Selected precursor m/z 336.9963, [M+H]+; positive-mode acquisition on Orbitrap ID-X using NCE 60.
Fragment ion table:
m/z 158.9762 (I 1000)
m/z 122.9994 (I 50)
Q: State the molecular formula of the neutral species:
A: C15H10Cl2N2OS
Q: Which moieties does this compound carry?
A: benzene ring; thiophene; aryl chloride
Q: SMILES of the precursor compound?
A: O=c1ccc(-c2cccs2)nn1Cc1ccc(Cl)c(Cl)c1
